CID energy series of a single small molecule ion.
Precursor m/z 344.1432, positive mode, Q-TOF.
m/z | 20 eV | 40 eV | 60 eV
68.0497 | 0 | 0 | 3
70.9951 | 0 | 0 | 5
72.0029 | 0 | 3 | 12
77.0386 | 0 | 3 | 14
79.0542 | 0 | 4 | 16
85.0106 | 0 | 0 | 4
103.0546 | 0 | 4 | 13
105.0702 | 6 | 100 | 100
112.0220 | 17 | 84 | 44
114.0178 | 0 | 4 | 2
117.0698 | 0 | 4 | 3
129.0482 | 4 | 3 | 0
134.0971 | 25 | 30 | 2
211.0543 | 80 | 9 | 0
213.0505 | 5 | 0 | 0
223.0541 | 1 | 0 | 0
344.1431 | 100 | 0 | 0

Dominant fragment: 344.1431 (C18H22N3O2S+) at low energy, 105.0702 (C8H9+) at high energy.
Question: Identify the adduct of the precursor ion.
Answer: [M+H]+
Question: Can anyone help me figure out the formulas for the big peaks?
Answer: 134.0971 C9H12N+; 112.0220 C5H6NS+; 105.0702 C8H9+; 103.0546 C8H7+; 79.0542 C6H7+; 77.0386 C6H5+
Question: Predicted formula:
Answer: C18H21N3O2S
Question: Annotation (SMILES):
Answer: Cc1csc(CNC(=O)C2CC(=O)N(CCc3ccccc3)C2)n1
